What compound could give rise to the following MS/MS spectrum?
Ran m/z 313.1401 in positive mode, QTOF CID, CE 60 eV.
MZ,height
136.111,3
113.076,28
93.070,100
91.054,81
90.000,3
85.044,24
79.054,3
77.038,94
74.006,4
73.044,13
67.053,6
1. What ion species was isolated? [M+H]+
2. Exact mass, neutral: 312.1319
3. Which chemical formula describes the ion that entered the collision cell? C12H23F2N2O3S+
4. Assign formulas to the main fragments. 113.076 C7H10F+; 93.070 C7H9+; 91.054 C7H7+; 85.044 C5H6F+; 77.038 C6H5+
5. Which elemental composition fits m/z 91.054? C7H7+
6. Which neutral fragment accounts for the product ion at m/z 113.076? C5H13FN2O3S
7. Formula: C12H22F2N2O3S
8. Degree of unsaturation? 2
9. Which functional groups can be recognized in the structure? amide; sulfonamide
10. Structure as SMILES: CCNC(=O)C(C)NS(=O)(=O)CC1CCCCC1(F)F
